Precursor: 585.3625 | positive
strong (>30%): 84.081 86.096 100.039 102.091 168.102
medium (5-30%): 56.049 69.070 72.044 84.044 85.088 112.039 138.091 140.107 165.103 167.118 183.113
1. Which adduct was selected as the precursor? [M+H]+
2. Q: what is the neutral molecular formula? C27H48N6O8
3. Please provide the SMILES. O=C1CCC(=O)NCCCCCN(O)C(=O)CCC(=O)NCCCCCN(O)C(=O)CCC(=O)NCCCCCN1
4. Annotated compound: dehydroxynocardamine
5. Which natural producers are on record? Streptomyces lividans
6. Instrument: Orbitrap ID-X
7. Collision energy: 60% (normalized)
